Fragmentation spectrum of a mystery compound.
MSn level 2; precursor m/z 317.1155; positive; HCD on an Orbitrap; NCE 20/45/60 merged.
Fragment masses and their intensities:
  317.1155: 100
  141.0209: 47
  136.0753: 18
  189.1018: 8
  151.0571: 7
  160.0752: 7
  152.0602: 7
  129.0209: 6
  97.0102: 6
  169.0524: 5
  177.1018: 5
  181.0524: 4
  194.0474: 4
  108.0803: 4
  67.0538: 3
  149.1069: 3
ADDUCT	[M+H]+
FRAGMENTS	189.1018 C11H13N2O+; 169.0524 C8H10ClN2+; 160.0752 C10H10NO+; 141.0209 C6H6ClN2+; 129.0209 C5H6ClN2+
FORMULA	C16H17ClN4O
SMILES	O=c1cc2c(nn1CC1CN(c3ccncc3Cl)C1)CCC2
